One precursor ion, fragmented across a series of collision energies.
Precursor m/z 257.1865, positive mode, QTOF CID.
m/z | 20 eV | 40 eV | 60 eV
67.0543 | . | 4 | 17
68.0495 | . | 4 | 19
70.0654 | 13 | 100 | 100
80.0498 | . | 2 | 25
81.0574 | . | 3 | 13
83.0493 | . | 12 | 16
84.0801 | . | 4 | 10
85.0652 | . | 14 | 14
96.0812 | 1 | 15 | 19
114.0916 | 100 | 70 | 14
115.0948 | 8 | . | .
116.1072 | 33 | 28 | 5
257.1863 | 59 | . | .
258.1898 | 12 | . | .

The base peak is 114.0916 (C6H12NO+) when the collision energy is low and 70.0654 (C4H8N+) when it is high.
Q: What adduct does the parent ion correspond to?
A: [M+H]+
Q: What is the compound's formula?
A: C13H24N2O3
Q: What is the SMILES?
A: CC1COCC(C)N1C(=O)CNCC1CCCO1
Q: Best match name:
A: 1-(3,5-dimethylmorpholin-4-yl)-2-{[(oxolan-2-yl)methyl]amino}ethan-1-one
